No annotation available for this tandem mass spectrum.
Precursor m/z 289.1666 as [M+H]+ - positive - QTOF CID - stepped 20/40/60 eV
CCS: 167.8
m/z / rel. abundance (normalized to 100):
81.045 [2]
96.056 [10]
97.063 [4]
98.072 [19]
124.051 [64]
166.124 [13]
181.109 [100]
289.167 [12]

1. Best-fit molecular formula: C15H20N4O2
2. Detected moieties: urea; benzene ring; pyrazole
3. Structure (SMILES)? Cc1ccccc1OC(C)CNC(=O)Nc1ccn(C)n1
4. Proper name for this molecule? 3-(1-methyl-1H-pyrazol-3-yl)-1-[2-(2-methylphenoxy)propyl]urea
